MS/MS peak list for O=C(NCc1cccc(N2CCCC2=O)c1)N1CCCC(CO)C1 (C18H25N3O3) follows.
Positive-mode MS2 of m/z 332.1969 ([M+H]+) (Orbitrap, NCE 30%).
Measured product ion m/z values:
n  Product m/z  relative abundance
1  44.0493  0.03
2  88.0390  0.11
3  98.0961  0.18
4  116.1066  1.00
5  142.0859  0.34
6  174.0911  0.85
7  191.1177  0.14
8  192.1017  0.45
9  217.0971  0.03
10  289.1913  0.02
